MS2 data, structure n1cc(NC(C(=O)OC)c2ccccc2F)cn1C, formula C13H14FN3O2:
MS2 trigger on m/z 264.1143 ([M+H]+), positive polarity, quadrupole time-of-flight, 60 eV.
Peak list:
| m/z | rel. int. |
|---|---|
| 77.0396 | 136 |
| 91.0549 | 121 |
| 95.0300 | 268 |
| 109.0459 | 999 |
| 122.0408 | 148 |
| 123.0249 | 577 |
| 139.0560 | 199 |
| 163.0671 | 301 |
